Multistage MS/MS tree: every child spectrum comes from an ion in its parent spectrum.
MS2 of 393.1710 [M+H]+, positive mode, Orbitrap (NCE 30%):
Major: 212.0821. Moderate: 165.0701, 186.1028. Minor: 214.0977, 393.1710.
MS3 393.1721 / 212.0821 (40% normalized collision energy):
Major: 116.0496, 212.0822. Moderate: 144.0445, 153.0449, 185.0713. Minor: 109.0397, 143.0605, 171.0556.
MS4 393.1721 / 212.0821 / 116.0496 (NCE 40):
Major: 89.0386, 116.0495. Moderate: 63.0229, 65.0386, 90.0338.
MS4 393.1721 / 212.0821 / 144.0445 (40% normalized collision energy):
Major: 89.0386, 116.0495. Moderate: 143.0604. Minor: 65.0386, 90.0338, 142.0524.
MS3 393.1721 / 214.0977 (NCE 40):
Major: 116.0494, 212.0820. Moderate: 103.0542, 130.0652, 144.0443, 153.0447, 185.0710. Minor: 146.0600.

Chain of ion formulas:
C25H21N4O+, minus C13H11N gives C12H10N3O+, minus C4H4N2O gives C8H6N+
C25H21N4O+, minus C13H9N gives C12H12N3O+
{"formula": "C25H20N4O", "name": "TrkA-IN-1", "smiles": "Cc1ncc(NC(=O)NC2c3ccccc3-c3ccccc32)c(-c2ccccc2)n1"}
